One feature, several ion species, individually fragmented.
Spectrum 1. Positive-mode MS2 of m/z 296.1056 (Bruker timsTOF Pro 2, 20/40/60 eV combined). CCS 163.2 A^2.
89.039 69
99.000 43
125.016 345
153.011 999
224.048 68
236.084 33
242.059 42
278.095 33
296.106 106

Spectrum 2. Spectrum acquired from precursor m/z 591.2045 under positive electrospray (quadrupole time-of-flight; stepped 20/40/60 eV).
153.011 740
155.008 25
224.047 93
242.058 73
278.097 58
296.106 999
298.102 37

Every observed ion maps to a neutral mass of 295.0983 from 296.1056 as [M+H]+, 295.0986 from 591.2045 as [2M+H]+.
Write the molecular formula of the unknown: C15H18ClNO3
Major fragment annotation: from the [M+H]+ precursor, 242.059 C11H13ClNO3+, 224.048 C11H11ClNO2+, 153.011 C8H6ClO+, 125.016 C7H6Cl+, 89.039 C7H5+
Deduced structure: Cc1cccc(C(=O)N(CCC(=O)O)CC2CC2)c1Cl
